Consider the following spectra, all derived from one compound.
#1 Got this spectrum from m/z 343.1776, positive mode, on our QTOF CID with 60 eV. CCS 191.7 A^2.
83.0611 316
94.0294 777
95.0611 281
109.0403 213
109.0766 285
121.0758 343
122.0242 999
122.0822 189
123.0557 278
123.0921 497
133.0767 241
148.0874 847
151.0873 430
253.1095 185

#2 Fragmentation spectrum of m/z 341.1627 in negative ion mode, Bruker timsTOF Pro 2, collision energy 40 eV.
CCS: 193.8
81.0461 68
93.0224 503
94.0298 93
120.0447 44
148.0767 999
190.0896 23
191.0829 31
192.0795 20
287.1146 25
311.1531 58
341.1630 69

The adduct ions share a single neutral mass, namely 342.1703 from 343.1776 as [M+H]+; 342.1700 from 341.1627 as [M-H]-.
Neutral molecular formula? C18H22N4O3. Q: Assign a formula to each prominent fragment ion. from the [M+H]+ precursor, 151.0873 C8H11N2O+; 148.0874 C8H10N3+; 123.0921 C7H11N2+; 122.0242 C6H4NO2+; 94.0294 C5H4NO+. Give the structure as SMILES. Cn1ccnc1C1OCCC1NC(=O)c1ccnc(OC2CCC2)c1.
